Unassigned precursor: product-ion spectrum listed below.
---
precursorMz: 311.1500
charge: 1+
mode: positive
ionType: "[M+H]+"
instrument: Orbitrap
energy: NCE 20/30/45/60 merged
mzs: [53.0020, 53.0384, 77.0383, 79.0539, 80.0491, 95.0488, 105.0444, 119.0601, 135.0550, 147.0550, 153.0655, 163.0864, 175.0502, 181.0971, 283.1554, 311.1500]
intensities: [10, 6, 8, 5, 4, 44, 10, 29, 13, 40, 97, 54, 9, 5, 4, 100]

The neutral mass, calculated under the [M+H]+ assumption, is 311.1500 - 1.0073 = 310.1427 Da.
Even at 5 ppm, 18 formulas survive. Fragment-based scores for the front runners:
C17H18N4O2 -0.8 ppm, 100%
C8H20FN8O2P -1.2 ppm, 73%
C12H19ClN8 +1.9 ppm, 79%
C10H15FN10O +4.2 ppm, 66%
C14H19FN4O3 -4.5 ppm, 100%
Result: C17H18N4O2 (-0.8 ppm, RDBE 11). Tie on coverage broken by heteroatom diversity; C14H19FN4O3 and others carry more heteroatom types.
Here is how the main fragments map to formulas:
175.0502 C9H7N2O2+, loss of C8H12N2
163.0864 C9H11N2O+, loss of C8H8N2O
147.0550 C8H7N2O+, loss of C9H12N2O
135.0550 C7H7N2O+, loss of C10H12N2O
119.0601 C7H7N2+, loss of C10H12N2O2
105.0444 C6H5N2+, loss of C11H14N2O2
80.0491 C5H6N+, loss of C12H13N3O2
79.0539 C6H7+, loss of C11H12N4O2
77.0383 C6H5+, loss of C11H14N4O2; phenyl
Cleaved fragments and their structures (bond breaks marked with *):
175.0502 *C(=O)N1CC(=O)Nc2ccccc21
163.0864 *C(=O)c1cc(C2CC2)nn1CC
147.0550 *N1CC(=O)Nc2ccccc21
135.0550 *C(=O)c1cc(C2CC2)nn1*
Correct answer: CCn1nc(C2CC2)cc1C(=O)N1CC(=O)Nc2ccccc21 with formula C17H18N4O2
